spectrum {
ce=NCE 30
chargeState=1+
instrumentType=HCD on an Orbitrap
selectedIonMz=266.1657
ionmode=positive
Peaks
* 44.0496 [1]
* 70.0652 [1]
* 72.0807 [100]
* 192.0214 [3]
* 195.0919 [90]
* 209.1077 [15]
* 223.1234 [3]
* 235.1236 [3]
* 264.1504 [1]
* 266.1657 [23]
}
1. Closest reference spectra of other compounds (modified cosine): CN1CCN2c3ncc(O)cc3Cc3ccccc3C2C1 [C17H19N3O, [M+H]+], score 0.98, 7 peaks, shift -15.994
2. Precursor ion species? [M+H]+
3. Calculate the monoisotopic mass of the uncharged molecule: 265.1579
4. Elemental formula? C17H19N3
5. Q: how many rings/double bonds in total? 10
6. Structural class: Organoheterocyclic compounds > Piperazinoazepines
7. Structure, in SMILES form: CN1CCN2c3ncccc3Cc3ccccc3C2C1
8. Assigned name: mirtazapine
